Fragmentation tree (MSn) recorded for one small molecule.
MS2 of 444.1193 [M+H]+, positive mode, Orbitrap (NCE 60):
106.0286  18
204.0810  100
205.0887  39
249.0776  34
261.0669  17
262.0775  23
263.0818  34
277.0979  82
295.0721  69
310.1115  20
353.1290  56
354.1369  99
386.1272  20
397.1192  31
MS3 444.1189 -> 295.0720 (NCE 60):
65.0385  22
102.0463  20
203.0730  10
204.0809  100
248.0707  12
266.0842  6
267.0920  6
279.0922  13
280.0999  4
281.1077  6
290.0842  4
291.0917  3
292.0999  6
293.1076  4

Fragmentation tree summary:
C24H18N3O6+ -(C8H7NO2)-> C16H11N2O4+
Formula	C24H17N3O6
Smiles	c12ccc(OC)cc1c(=O)n(-c1ccc(C(=O)O)cc1)c(C=Cc1cccc([N+](=O)[O-])c1)n2
Name	QNZ46
